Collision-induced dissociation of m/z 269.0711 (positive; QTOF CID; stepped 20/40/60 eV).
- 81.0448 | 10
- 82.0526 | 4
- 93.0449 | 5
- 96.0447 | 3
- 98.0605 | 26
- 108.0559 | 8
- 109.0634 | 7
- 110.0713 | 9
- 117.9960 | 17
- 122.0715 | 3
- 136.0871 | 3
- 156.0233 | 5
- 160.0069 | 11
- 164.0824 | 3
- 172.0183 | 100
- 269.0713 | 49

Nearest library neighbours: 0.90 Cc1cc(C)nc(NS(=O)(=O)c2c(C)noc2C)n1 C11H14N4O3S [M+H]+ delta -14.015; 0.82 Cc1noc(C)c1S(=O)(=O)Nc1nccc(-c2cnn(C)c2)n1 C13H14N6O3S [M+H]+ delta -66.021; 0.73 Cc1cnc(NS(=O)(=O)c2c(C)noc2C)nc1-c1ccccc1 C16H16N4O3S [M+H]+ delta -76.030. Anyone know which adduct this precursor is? [M+H]+. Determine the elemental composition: C10H12N4O3S. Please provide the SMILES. Cc1ccnc(NS(=O)(=O)c2c(C)noc2C)n1.
